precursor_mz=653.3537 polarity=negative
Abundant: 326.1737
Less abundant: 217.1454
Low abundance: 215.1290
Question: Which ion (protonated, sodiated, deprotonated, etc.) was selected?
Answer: [2M-H]-
Question: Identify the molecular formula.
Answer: C16H21N7O
Question: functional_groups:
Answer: amide; pyrrolidine
Question: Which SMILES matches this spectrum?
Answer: C1C(C2CC2)C(c2nc(C3CC3)n[nH]2)CN1C(=O)c1cnnn1C
Question: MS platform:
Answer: Bruker timsTOF Pro 2
Question: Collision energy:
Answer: stepped 20/40/60 eV
Question: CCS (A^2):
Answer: 256.4
